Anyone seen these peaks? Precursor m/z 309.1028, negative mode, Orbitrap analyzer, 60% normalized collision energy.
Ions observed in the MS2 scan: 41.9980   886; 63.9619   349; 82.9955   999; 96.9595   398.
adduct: [M-H]-
candidate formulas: C13H18N4O3S (+0.4 ppm), C11H20F2N4S2 (+1.1 ppm), C14H11FN8 (+3.2 ppm); 22 CHNOPSFCl formulas within 5 ppm
formula: C13H18N4O3S
fragments: 82.9955 C4H3S-, 41.9980 CNO-
smiles: NC(=O)NC(=O)CCN1CCN(C(=O)c2ccsc2)CC1
name: {3-[4-(thiophene-3-carbonyl)piperazin-1-yl]propanoyl}urea
